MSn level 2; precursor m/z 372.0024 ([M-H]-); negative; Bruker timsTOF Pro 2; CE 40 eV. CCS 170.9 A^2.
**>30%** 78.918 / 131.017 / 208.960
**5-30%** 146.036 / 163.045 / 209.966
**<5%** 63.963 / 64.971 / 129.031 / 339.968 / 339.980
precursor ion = C13H15BrN3O3S-
diagnostic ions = 78.918 = bromide
formula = C13H16BrN3O3S
groups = methoxy; aniline nitrogen; sulfonamide; pyridine; aryl bromide
smiles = COC(CS(=O)(=O)Nc1ncc2[nH]ccc2c1Br)C1CC1
